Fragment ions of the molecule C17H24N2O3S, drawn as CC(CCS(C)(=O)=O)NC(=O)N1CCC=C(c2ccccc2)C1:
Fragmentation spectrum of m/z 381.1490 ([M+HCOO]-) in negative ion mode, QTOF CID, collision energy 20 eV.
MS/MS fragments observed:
mz,intensity
158.0979,33
176.0391,20
335.1436,100
Collision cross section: 192.3
